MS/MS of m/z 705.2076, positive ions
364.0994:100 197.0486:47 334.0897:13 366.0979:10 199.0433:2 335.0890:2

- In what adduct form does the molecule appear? [2M+Na]+
- Exact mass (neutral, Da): 341.1097
- What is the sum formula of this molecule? C16H20FNO4S
- Formula, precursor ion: C32H40F2N2NaO8S2+
- Propose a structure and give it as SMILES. O=C(CS(=O)Cc1cc(F)cc2c1OCOC2)NC1CCCC1
- Instrument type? Bruker timsTOF Pro 2
- Collision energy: 40 eV
- CCS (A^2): 260.2
